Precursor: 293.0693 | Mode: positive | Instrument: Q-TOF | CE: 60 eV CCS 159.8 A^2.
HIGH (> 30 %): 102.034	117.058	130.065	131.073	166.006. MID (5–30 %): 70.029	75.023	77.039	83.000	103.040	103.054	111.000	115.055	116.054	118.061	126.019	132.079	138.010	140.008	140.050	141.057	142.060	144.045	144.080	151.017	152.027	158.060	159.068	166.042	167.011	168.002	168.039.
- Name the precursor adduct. [M+H]+
- Which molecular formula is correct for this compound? C14H13ClN2O3
- Assigned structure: COc1cc(C(=O)N2CCCc3cccc(Cl)c32)on1
- Annotated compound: 8-chloro-1-(3-methoxy-1,2-oxazole-5-carbonyl)-1,2,3,4-tetrahydroquinoline
